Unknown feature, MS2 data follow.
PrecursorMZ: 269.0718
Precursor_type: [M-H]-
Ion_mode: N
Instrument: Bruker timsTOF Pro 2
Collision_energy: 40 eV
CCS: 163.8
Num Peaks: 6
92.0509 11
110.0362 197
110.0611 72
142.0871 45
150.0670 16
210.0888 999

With [M-H]- as the ion type, we get M = 269.0718 + 1.0073 = 270.0791.
Elemental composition C10H14N4O3S (+1.5 ppm, RDBE 6), picked from 31 formulas within 10 ppm.
The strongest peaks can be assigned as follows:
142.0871 C7H12NO2-, loss of C3HN3OS
110.0611 C6H8NO-, loss of C4H5N3O2S
The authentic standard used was methyl 3-methyl-1-[(1,3,4-thiadiazol-2-yl)carbamoyl]pyrrolidine-3-carboxylate, C10H14N4O3S, SMILES c1nnc(NC(=O)N2CCC(C)(C(=O)OC)C2)s1.
